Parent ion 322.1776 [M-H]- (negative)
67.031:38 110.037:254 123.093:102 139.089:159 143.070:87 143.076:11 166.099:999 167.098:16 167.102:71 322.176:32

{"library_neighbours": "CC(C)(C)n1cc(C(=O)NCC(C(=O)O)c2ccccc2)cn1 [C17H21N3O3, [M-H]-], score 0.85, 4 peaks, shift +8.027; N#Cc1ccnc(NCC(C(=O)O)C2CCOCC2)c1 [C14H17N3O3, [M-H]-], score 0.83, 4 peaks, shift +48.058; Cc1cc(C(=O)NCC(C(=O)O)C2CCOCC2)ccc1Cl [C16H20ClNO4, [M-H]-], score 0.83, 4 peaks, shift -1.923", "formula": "C16H25N3O4", "precursor_ion": "C16H24N3O4-", "fragments": "166.099 C8H12N3O-, 143.070 C7H11O3-, 139.089 C7H11N2O-, 123.093 C7H11N2-, 110.037 C4H4N3O-, 67.031 C3H3N2-", "name": "3-[(1-tert-butyl-1H-pyrazol-4-yl)formamido]-2-(oxan-4-yl)propanoic acid", "smiles": "CC(C)(C)n1cc(C(=O)NCC(C(=O)O)C2CCOCC2)cn1", "instrument": "Bruker timsTOF Pro 2", "collision_energy": "40 eV", "ccs": "185.9"}
